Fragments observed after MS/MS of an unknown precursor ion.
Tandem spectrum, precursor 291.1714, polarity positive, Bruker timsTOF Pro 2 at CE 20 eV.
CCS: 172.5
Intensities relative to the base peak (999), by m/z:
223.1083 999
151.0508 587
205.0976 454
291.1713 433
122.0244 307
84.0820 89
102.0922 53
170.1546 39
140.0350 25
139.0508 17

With [M+H]+ as the ion type, we get M = 291.1714 - 1.0073 = 290.1641.
Within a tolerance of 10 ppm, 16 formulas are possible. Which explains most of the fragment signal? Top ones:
C16H22N2O3 +3.7 ppm, 94%
C14H24F2N2S +4.5 ppm, 40%
C11H23ClN6O +6.7 ppm, 94%
C10H23N6O2P +7.3 ppm, 59%
C9H19FN8O2 +9.0 ppm, 18%
Equal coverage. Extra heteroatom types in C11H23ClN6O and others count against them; C16H22N2O3 stands (+3.7 ppm, RDBE 7).
Main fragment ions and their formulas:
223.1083 C11H15N2O3+, loss of C5H8
205.0976 C11H13N2O2+, loss of C5H10O
170.1546 C10H20NO+, loss of C6H3NO2
151.0508 C7H7N2O2+, loss of C9H16O
122.0244 C6H4NO2+, loss of C10H19NO
102.0922 C5H12NO+, loss of C11H11NO2
84.0820 C5H10N+, loss of C11H13NO3; tetrahydropyridinium (piperidine type)
Fragment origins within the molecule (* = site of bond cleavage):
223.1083 *OC1CCN(C(=O)c2cccnc2O)CC1
205.0976 *C1CCN(C(=O)c2cccnc2O)CC1
170.1546 *N1CCC(OC2CCCC2)CC1
122.0244 *C(=O)c1cccnc1O
Which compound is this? 3-[4-(cyclopentyloxy)piperidine-1-carbonyl]pyridin-2-ol, C16H22N2O3, SMILES C1CCC(OC2CCN(C(=O)c3cccnc3O)CC2)C1.
